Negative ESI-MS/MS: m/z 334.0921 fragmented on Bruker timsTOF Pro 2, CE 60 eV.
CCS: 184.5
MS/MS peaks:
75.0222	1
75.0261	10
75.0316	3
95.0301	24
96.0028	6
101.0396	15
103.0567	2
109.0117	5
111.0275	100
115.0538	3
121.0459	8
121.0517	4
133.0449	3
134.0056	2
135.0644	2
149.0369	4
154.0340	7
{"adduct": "[M-H]-", "formula": "C17H18FNO3S", "smiles": "Cc1cc(C(=O)NCC(Cc2cccc(F)c2)C(=O)O)c(C)s1"}
